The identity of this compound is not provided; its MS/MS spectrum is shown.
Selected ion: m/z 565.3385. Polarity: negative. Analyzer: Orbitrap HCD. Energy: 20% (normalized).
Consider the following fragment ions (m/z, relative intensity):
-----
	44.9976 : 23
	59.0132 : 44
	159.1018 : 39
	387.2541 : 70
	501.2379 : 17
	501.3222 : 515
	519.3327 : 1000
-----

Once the [M+HCOO]- adduct is accounted for, M = 565.3385 - 44.9982 = 520.3403 Da.
Got 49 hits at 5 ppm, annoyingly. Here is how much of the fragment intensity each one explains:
C25H45N8O2P 0.0 ppm, 93%
C26H45ClN8O -0.4 ppm, 93%
C30H48O7 +0.6 ppm, 93%
C31H52O2S2 -1.1 ppm, 93%
Result: C30H48O7 (+0.6 ppm, RDBE 7). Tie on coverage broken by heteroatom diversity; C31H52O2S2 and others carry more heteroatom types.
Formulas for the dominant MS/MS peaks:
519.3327 C30H47O7-, loss of formic acid from the adduct (CH2O2)
501.3222 C30H45O6-, loss of CH4O3
387.2541 C24H35O4-, loss of C7H14O5
59.0132 C2H3O2-, loss of C29H46O7
Explained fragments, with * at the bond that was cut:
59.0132 *C(O)C(*)O
Hit: Cucurbitacin IIb, C30H48O7, CC(C)(O)CCC(=O)C(C)(O)C1C(O)CC2(C)C3CC=C4C(CC(O)C(O)C4(C)C)C3(C)C(=O)CC12C
